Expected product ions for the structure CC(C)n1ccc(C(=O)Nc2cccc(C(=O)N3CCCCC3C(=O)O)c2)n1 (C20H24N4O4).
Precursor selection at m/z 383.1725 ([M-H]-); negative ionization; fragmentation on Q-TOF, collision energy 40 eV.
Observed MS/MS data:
      m/z    height annotation
-----------------------------
  67.0310        47   C3H3N2-
 109.0775       437   C6H9N2-
 110.0610        53   C6H8NO-
 175.1239        49 C11H15N2-
 186.0677       310 C10H8N3O-
 227.0827        45 C13H11N2O2-
 269.1418        46 C15H17N4O-
 295.1210       150 C16H15N4O2-
 297.1362       161 C16H17N4O2-
 311.1878        68 C18H23N4O-
 337.1682       999 C19H21N4O2-
 339.1846       578 C19H23N4O2-
CCS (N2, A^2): 197.4
